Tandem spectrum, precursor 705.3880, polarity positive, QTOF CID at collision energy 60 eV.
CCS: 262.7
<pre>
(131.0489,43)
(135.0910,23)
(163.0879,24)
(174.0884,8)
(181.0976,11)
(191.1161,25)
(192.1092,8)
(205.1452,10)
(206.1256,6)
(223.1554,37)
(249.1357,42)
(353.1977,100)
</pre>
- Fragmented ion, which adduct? [2M+H]+
- Molecular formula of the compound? C20H24N4O2
- Annotated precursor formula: C40H49N8O4+
- Structure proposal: Cn1ncc2c1CC(C(=O)N1CCNC(=O)CC1c1ccccc1)CC2
